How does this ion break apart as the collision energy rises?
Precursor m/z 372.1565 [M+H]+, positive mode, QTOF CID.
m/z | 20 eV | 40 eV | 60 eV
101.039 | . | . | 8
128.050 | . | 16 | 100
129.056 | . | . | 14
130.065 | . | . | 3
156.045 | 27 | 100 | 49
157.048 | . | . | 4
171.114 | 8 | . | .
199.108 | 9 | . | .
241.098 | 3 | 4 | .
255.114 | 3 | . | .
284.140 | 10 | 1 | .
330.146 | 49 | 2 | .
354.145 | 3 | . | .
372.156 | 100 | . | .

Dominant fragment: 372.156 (C19H22N3O5+) at low energy, 128.050 (C9H6N+) at high energy.
{"fragments": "330.146 C17H20N3O4+; 156.045 C10H6NO+; 128.050 C9H6N+", "formula": "C19H21N3O5", "smiles": "CC(=O)N(CC(=O)O)CC1CN(C(=O)c2ccc3ncccc3c2)CCO1"}
